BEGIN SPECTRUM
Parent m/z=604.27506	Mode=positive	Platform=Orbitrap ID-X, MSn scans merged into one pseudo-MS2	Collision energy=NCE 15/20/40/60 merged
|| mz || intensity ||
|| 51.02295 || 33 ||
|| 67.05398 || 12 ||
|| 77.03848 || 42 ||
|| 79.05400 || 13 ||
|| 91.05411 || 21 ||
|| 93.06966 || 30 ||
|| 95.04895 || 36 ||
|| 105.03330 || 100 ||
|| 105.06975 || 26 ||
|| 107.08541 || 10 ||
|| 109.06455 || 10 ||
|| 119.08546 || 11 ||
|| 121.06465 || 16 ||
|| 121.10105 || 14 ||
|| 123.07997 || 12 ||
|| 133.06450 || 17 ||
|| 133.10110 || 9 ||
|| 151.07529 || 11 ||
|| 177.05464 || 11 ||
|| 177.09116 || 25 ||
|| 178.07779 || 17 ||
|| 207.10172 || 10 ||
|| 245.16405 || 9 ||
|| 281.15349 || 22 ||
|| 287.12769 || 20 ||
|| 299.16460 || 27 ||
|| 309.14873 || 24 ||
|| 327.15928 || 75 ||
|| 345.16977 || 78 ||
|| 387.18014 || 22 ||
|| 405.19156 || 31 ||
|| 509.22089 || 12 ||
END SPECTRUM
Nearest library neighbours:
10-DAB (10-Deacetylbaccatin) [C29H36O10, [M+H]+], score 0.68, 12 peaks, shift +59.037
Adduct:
[M+NH4]+
Neutral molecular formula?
C31H38O11
Interpret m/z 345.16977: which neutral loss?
C11H17NO6
